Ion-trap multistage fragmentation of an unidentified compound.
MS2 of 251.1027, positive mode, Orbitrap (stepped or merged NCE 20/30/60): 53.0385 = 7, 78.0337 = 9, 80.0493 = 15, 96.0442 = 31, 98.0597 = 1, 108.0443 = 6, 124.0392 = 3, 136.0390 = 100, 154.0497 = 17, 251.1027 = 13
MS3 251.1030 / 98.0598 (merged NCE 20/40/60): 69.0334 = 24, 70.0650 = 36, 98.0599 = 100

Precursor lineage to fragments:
C12H15N2O4+, minus C7H7NO3 gives C5H8NO+
1. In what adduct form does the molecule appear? [M+H]+
2. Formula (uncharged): C12H14N2O4
3. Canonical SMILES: COc1ncccc1C(=O)N1CCC(C(=O)O)C1
